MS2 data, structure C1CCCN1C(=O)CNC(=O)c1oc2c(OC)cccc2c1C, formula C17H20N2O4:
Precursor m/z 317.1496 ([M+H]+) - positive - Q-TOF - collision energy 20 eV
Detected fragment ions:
{"peakList": [[72.081, 100], [112.077, 2], [155.082, 3], [189.055, 100], [218.082, 68], [246.076, 76], [299.138, 5], [317.150, 8]]}
